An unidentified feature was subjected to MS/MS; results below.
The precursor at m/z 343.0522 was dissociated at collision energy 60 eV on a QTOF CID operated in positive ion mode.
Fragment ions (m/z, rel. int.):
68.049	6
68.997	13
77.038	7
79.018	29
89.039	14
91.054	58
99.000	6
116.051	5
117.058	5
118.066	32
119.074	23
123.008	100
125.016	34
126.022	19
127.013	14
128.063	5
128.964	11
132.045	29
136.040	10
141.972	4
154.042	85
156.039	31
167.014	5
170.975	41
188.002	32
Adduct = [M+H]+
Formula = C14H15ClN2O4S
Smiles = Cc1ccc(N(C)C(=O)c2cc(S(N)(=O)=O)c(C)o2)cc1Cl
